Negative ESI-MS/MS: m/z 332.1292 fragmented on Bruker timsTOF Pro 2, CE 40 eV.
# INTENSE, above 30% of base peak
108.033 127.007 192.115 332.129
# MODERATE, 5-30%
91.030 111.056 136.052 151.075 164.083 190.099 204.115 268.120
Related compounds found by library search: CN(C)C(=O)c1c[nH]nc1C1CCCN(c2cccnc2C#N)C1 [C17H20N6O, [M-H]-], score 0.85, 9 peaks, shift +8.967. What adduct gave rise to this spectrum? [M-H]-. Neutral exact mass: 333.1356. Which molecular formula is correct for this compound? C16H20ClN5O. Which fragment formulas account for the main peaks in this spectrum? 192.115 C10H14N3O-, 164.083 C8H10N3O-, 127.007 C5H4ClN2-. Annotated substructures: amide; pyridine; piperidine; pyrazole; aryl chloride. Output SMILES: CN(C)C(=O)c1c[nH]nc1C1CCCN(c2ccncc2Cl)C1.
